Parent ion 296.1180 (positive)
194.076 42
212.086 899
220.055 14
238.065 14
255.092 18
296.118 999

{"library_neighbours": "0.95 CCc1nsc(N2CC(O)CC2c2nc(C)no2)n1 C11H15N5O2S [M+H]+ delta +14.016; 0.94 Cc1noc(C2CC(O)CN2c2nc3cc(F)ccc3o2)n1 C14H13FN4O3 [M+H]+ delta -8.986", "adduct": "[M+H]+", "formula": "C12H17N5O2S", "fragments": "212.086 C9H14N3OS+; 194.076 C9H12N3S+", "smiles": "c1(C)noc(C2CC(O)CN2c2nc(C(C)C)ns2)n1", "instrument": "Bruker timsTOF Pro 2", "collision_energy": "20 eV", "ccs": "164.3"}
